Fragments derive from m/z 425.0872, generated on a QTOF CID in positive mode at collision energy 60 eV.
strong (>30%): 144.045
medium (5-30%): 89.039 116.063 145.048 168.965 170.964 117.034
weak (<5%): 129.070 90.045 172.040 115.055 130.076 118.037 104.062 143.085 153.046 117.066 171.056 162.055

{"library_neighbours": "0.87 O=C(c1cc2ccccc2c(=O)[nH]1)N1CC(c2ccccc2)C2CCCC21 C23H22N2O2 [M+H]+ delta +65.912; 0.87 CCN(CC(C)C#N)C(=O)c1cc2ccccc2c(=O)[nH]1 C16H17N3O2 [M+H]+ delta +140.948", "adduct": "[M+H]+", "formula": "C22H21BrN2O2", "precursor_ion": "C22H22BrN2O2+", "rdbe": "13", "smiles": "O=C(NC(Cc1cccc(Br)c1)CC1CC1)c1cc2ccccc2c(=O)[nH]1"}
